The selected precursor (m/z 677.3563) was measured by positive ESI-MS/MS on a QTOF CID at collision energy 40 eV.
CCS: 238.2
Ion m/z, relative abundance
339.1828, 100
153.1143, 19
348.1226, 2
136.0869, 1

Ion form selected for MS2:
[2M+H]+
Q: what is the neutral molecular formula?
C19H22N4O2
What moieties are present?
amide, benzene ring
Identify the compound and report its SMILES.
C1CC2(CC2C(=O)NCc2nnc(C)n2C2CC2)c2ccccc2O1
